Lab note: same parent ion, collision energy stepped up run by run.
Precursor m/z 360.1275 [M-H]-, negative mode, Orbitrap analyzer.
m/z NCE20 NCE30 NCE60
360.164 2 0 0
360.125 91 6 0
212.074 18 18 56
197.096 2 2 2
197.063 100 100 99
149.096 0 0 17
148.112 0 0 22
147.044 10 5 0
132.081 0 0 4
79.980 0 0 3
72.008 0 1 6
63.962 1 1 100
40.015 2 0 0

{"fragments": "212.074 C10H14NO2S-; 63.962 O2S-", "formula": "C19H23NO4S", "smiles": "CC(C)(C)c1ccc(S(=O)(=O)NC(Cc2ccccc2)C(=O)O)cc1"}
